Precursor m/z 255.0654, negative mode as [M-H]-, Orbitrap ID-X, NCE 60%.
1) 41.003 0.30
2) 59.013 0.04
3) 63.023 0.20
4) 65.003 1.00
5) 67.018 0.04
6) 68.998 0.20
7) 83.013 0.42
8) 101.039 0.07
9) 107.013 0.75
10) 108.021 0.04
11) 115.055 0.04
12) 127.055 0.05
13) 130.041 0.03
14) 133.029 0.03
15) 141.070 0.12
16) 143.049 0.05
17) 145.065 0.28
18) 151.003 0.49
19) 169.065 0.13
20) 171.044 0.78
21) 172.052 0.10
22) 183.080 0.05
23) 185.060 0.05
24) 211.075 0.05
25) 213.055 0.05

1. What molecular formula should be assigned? C15H12O4
2. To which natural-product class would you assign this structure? Shikimates and Phenylpropanoids > Flavonoids
3. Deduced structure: O=C(C=Cc1ccccc1)c1c(O)cc(O)cc1O
4. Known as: Pinocembrin chalcone
5. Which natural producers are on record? Populus szechuanica, Populus laurifolia, among others
